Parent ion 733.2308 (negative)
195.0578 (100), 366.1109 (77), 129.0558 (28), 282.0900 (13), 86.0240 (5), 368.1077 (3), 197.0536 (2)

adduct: [2M-H]-
formula: C18H22ClNO5
smiles: C1C(CC(=O)O)OCCN1C(=O)C1(c2cccc(Cl)c2)CCOCC1
instrument: Bruker timsTOF Pro 2
collision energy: 60 eV
ccs: 262.6
